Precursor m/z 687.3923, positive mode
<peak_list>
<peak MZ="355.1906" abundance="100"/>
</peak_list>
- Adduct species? [2M+Na]+
- Neutral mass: 332.2012
- Neutral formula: C18H25FN4O
- Peak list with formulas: 355.1906 C18H25FN4NaO+
- MS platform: Bruker timsTOF Pro 2
- CE: 40 eV
- Collision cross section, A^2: 250.9
